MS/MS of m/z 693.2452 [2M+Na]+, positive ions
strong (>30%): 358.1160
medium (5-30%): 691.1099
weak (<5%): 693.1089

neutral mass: 335.1270
formula: C19H17N3O3
fragments: 358.1160 C19H17N3NaO3+
instrument: Bruker timsTOF Pro 2
collision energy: 20 eV
ccs: 237.8
